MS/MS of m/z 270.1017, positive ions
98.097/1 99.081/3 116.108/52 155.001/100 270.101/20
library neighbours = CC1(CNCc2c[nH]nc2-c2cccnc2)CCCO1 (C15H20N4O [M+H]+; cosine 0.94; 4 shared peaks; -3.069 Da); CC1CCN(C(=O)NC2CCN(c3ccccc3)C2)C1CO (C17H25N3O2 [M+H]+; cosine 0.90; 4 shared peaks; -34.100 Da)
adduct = [M+H]+
formula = C12H16ClN3O2
precursor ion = C12H17ClN3O2+
rdbe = 6
smiles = CC1(CO)CCCN1C(=O)Nc1cncc(Cl)c1
instrument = Bruker timsTOF Pro 2
collision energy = 20 eV
ccs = 162.8
